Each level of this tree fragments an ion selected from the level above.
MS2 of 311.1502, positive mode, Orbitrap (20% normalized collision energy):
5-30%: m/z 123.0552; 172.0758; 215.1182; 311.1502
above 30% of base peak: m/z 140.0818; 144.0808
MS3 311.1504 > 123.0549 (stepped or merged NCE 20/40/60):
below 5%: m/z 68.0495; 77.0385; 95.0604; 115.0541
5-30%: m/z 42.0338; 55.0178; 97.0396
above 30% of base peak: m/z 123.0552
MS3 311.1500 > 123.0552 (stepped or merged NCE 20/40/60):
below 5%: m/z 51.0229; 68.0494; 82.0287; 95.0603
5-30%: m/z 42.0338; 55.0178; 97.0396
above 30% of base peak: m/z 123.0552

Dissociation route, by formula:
C17H19N4O2+ -(C11H12N2O)-> C6H7N2O+
C17H19N4O2+ -(C11H12N2O)-> C6H7N2O+
- Precursor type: [M+H]+
- Empirical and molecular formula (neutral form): C17H18N4O2
- Structure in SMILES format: Cn1cc(CC(=O)NCCn2ncccc2=O)c2ccccc21
